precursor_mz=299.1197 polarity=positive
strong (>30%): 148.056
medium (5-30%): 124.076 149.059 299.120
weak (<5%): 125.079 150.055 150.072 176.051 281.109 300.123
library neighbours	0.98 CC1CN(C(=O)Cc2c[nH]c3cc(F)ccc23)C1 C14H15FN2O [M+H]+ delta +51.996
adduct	[M+H]+
candidate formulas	C14H16F2N2O3 (-1.6 ppm), C17H15FN2O2 (+2.2 ppm), C14H19ClF4 (+4.3 ppm), C10H12F2N8O (+7.4 ppm), C14H19FN2O2S (-9.1 ppm); 36 CHNOPSFCl formulas within 10 ppm
formula	C17H15FN2O2
precursor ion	C17H16FN2O2+
rdbe	11
groups	amide, phenol, benzene ring, indole, aryl fluoride
name	2-(6-fluoro-1H-indol-3-yl)-N-(3-hydroxy-4-methylphenyl)acetamide
smiles	Cc1ccc(NC(=O)Cc2c[nH]c3cc(F)ccc23)cc1O
instrument	Bruker timsTOF Pro 2
collision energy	20 eV
ccs	172.8
